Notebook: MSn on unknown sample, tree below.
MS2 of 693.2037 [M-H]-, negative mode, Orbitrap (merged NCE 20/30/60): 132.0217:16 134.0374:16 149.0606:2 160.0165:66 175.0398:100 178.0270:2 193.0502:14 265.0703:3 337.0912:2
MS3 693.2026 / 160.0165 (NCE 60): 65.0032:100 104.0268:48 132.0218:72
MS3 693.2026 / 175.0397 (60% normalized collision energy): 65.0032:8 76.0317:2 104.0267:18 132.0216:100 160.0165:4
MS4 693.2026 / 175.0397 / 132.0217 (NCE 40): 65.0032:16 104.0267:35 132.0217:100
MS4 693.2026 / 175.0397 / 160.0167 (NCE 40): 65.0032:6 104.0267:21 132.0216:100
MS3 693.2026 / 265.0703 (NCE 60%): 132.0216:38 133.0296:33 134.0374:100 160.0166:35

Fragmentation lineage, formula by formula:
C32H37O17-, minus C23H33O14 gives C9H4O3-
C32H37O17-, minus C22H30O14 gives C10H7O3-, minus C2H3O gives C8H4O2-
C32H37O17-, minus C22H30O14 gives C10H7O3-, minus CH3 gives C9H4O3-
C32H37O17-, minus C19H24O11 gives C13H13O6-
1. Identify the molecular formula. C32H38O17
2. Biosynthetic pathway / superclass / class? Shikimates and Phenylpropanoids; Phenylpropanoids (C6-C3)
3. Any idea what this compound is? helonioside A
4. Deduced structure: COc1cc(C=CC(=O)OCC2OC(CO)(OC3OC(CO)C(O)C(O)C3O)C(OC(=O)C=Cc3ccc(O)c(OC)c3)C2O)ccc1O
